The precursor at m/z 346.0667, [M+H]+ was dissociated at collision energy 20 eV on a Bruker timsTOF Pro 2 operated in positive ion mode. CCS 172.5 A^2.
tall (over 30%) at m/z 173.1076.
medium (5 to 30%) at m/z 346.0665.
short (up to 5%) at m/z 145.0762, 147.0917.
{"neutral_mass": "345.0589", "formula": "C15H16BrN5", "groups": "benzene ring; imidazole; pyrimidine; aryl bromide", "smiles": "CCn1c(C(C)Nc2ncc(Br)cn2)nc2ccccc21"}
